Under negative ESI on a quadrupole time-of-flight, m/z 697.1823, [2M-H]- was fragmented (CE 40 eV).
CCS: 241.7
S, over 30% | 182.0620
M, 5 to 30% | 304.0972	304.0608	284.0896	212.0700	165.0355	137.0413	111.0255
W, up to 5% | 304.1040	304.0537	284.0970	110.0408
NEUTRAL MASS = 349.0937
FORMULA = C15H15F4NO4
SMILES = CC(Oc1cccc(F)c1)C(=O)N1CCC(C(=O)O)(C(F)(F)F)C1
